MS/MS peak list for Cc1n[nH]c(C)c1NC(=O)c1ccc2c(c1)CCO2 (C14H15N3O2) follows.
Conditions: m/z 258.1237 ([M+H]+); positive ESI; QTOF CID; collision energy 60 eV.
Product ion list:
65.039(0.08),91.055(1.00),119.050(0.28),147.045(0.35)
Ion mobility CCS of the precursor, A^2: 169.5
